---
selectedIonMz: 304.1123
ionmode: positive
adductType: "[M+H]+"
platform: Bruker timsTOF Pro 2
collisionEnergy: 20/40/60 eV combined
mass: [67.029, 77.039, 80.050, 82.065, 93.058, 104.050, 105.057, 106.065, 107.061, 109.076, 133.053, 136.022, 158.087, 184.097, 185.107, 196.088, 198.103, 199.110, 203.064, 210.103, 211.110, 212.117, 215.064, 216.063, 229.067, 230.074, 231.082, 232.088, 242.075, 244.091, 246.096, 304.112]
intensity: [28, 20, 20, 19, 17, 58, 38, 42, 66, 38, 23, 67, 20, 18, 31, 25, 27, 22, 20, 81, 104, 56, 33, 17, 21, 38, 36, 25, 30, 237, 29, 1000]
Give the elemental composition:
C15H17N3O2S
Annotated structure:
c1cc(Sc2nc(C)cc(C)n2)ccc1NC(=O)COC
